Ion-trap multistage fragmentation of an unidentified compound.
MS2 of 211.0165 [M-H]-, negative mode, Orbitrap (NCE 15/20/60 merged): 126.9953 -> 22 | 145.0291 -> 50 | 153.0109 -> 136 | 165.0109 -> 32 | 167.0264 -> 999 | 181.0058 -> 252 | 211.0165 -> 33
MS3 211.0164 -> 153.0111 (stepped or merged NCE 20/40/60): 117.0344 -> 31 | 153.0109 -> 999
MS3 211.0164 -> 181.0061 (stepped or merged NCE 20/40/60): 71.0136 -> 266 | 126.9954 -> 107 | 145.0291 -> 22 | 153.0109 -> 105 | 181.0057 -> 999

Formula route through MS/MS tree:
C10H8ClO3- -(C2H2O2)-> C8H6ClO-
C10H8ClO3- -(CH2O)-> C9H6ClO2-
{"formula": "C10H9ClO3", "smiles": "O=C(O)C1CCOc2ccc(Cl)cc21"}
